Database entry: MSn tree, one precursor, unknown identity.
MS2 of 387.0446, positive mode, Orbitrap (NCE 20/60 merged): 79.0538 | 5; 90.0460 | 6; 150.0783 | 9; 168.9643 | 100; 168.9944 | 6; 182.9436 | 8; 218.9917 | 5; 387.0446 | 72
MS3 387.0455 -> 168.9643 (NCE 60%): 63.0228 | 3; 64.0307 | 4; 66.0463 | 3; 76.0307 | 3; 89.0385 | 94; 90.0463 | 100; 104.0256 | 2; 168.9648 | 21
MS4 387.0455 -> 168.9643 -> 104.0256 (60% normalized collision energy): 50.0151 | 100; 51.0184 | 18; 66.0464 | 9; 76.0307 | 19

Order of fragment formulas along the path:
C17H16BrN4O2+ -(C10H10N4O2)-> C7H6Br+
{"adduct": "[M+H]+", "formula": "C17H15BrN4O2", "smiles": "O=C(Cn1c2c(c(=O)n3ncnc13)CCCC2)c1ccc(Br)cc1"}
